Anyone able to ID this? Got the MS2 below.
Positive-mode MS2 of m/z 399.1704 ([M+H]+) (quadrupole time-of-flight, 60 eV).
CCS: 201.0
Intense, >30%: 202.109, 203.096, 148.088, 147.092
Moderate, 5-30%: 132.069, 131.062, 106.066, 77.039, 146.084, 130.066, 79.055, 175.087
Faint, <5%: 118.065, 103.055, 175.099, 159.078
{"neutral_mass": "398.1622", "precursor_ion": "C20H24ClN6O+", "fragments": "202.109 C10H12N5+; 147.092 C9H11N2+; 132.069 C8H8N2+", "diagnostic_ions": "77.039 = phenyl", "formula": "C20H23ClN6O", "rdbe": "12", "groups": "amide, secondary amine, benzene ring, piperazine, pyrazole, aryl chloride", "smiles": "Cc1nn(C)c(C)c1-c1cc(C(=O)N2CCNCC2c2cccc(Cl)c2)[nH]n1"}
